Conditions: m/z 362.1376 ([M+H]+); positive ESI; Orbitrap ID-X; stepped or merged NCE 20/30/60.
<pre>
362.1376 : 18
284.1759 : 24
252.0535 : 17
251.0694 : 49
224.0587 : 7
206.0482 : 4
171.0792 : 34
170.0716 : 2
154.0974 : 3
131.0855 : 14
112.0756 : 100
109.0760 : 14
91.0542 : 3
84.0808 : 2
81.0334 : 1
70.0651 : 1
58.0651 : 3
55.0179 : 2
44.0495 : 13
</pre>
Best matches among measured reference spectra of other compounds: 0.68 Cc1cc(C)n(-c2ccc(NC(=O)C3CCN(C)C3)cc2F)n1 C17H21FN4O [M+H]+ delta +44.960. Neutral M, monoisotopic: 361.1306. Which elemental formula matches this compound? C17H20ClN5O2. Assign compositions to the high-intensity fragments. 252.0535 C11H11ClN3O2+; 251.0694 C11H12ClN4O+; 171.0792 C10H9N3+; 112.0756 C6H10NO+; 109.0760 C6H9N2+. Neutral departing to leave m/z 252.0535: C6H10N2. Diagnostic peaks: 84.0808 = tetrahydropyridinium (piperidine type). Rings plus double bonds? 10. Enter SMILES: CN1CCC(NC(=O)c2nc(-n3nc(C)cc3C)ccc2Cl)CC1=O.
